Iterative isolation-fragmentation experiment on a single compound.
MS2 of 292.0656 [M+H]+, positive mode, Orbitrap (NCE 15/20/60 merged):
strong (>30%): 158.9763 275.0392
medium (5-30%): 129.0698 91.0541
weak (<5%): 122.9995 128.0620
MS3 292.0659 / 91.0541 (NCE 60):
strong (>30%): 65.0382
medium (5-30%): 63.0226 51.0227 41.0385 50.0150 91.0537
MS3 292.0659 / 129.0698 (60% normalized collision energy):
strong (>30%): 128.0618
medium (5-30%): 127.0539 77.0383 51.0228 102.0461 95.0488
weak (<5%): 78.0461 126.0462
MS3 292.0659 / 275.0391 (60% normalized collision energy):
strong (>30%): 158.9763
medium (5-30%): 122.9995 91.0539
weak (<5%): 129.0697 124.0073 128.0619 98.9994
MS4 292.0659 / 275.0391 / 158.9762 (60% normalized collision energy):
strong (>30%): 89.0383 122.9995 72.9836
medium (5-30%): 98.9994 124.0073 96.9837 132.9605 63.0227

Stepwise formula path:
C16H16Cl2N+, minus C9H9Cl2N gives C7H7+
C16H16Cl2N+, minus C6H7Cl2N gives C10H9+
C16H16Cl2N+, minus H3N gives C16H13Cl2+, minus C9H8 gives C7H5Cl2+
Formula: C16H15Cl2N. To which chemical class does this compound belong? Tetralins. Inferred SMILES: NC1CCC(c2ccc(Cl)c(Cl)c2)c2ccccc21. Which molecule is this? Dasotraline.
